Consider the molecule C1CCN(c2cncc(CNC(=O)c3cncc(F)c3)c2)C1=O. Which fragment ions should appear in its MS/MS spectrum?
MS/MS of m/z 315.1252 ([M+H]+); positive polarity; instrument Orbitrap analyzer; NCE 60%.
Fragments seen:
LARGE:
147.0912 [C9H11N2+], 175.0861 [C10H11N2O+]
MEDIUM:
65.0382, 80.0490 [C5H6N+], 96.0240 [C5H3FN+], 105.0442 [C6H5N2+], 110.0596, 114.0345, 119.0599 [C7H7N2+], 120.0803, 124.0188 [C6H3FNO+], 130.0647 [C9H8N+], 132.0677 [C8H8N2+], 133.0755 [C8H9N2+], 148.0752, 176.0939 [C10H12N2O+]
